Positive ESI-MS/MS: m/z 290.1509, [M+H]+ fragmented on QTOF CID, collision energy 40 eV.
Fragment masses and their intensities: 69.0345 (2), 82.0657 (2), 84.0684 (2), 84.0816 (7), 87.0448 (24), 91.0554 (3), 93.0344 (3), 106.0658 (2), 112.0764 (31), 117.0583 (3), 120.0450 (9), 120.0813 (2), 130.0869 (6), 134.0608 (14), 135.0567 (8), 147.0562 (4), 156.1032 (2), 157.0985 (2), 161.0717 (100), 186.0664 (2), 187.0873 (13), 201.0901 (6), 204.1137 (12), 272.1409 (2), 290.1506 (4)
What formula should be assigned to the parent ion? C15H20N3O3+. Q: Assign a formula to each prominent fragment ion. 161.0717 C9H9N2O+; 112.0764 C6H10NO+; 87.0448 C4H7O2+. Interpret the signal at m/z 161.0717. C9H9N2O+. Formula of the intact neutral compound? C15H19N3O3. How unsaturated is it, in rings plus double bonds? 8. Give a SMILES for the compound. O=C(O)CCCN1CCN(c2nc3ccccc3o2)CC1.
